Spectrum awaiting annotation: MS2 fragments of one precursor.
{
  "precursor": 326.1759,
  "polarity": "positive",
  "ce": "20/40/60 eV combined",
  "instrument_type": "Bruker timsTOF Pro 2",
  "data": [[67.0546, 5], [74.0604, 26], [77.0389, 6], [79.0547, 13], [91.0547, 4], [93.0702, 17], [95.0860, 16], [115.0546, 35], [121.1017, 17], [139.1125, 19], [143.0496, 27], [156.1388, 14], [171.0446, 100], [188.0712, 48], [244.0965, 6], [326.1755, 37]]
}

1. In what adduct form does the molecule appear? [M+H]+
2. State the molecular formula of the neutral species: C20H23NO3
3. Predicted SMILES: O=C(NC1CCOC2(CCCC2)C1)c1ccc2ccccc2c1O
